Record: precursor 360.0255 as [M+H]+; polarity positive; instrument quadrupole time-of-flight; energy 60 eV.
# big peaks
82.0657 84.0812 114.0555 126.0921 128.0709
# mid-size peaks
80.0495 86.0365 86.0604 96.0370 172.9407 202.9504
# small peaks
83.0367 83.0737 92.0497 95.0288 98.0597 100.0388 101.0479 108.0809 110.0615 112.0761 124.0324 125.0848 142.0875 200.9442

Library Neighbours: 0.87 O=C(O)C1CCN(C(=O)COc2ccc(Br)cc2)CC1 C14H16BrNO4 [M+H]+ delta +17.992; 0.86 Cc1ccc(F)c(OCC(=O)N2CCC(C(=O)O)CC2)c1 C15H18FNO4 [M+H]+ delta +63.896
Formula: C14H15BrFNO4
Fragments: 128.0709 C6H10NO2+, 114.0555 C5H8NO2+, 82.0657 C5H8N+
Diagnostic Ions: 84.0812 = tetrahydropyridinium (piperidine type)
Smiles: O=C(O)C1CCN(C(=O)COc2ccc(Br)cc2F)CC1
